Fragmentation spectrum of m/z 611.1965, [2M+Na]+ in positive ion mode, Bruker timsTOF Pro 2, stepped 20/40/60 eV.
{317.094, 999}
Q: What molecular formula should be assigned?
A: C14H18N2O3S
